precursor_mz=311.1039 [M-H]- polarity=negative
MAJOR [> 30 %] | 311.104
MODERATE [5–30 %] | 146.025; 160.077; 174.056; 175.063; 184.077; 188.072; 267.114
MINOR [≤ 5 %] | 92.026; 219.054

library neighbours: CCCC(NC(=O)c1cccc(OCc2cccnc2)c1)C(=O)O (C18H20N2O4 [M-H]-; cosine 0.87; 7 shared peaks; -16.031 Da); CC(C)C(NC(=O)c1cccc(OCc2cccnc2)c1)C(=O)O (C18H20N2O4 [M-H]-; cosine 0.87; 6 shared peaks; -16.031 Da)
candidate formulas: C17H16N2O4 (+0.5 ppm), C9H17F5N2O4 (+1.1 ppm), C11H25N2O2PS2 (+5.3 ppm), C10H13FN8O3 (+5.5 ppm), C8H21N6O3PS (-7.0 ppm); 55 CHNOPSFCl formulas within 10 ppm
formula: C17H16N2O4
fragments: 267.114 C16H15N2O2-, 188.072 C11H10NO2-, 184.077 C12H10NO-, 175.063 C10H9NO2-, 174.056 C10H8NO2-, 160.077 C10H10NO-, 146.025 C8H4NO2-, 92.026 C6H4O-
smiles: OC(=O)C1(NC(=O)c2cccc(OCc3cccnc3)c2)CC1
instrument: Bruker timsTOF Pro 2
collision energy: 20 eV
ccs: 174.4
